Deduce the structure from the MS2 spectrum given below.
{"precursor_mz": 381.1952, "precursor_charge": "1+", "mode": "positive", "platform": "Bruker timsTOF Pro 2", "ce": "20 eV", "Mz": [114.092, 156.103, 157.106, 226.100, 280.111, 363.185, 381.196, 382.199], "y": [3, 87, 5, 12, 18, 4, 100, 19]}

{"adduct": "[M+H]+", "formula": "C20H29ClN2O3", "groups": "amide, benzene ring, aryl chloride", "smiles": "CC(C)(C)C(=O)NCCC(=O)NCC1(c2ccc(Cl)cc2)CCOCC1"}
